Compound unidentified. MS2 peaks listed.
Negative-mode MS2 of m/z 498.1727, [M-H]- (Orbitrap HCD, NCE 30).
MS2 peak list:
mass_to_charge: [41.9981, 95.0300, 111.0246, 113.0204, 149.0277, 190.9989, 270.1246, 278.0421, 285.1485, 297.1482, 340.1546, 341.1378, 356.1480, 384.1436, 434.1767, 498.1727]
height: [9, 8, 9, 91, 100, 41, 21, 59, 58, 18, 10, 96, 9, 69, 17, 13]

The [M-H]- assignment implies a neutral mass of 498.1727 + 1.0073 = 499.1800 Da.
155 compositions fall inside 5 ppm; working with C27H27F2NO6 (-1.3 ppm; RDBE 14).
Given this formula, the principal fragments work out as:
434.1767 C26H25FNO4-, loss of CHFO2
384.1436 C21H22NO6-, loss of C6H4F2
341.1378 C20H21O5-, loss of C7H5F2NO
297.1482 C19H21O3-, loss of C8H5F2NO3
285.1485 C18H21O3-, loss of C9H5F2NO3
149.0277 C8H4FNO-, loss of C19H22FO5
113.0204 C6H3F2-, loss of C21H23NO6
Here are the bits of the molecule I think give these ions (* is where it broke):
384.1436 *C(=O)NC(Cc1ccc(-c2c(OC)cc(COCC)cc2OC)cc1)C(=O)O
341.1378 *C(Cc1ccc(-c2c(OC)cc(COCC)cc2OC)cc1)C(=O)O
297.1482 *C(*)Cc1ccc(-c2c(OC)cc(COCC)cc2OC)cc1
285.1485 *Cc1ccc(-c2c(OC)cc(COCC)cc2OC)cc1
Best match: Firategrast (C27H27F2NO6), SMILES CCOCc1cc(OC)c(-c2ccc(CC(NC(=O)c3c(F)cccc3F)C(=O)O)cc2)c(OC)c1
Which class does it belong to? Carboxylic acids and derivatives / Amino acids, peptides, and analogues
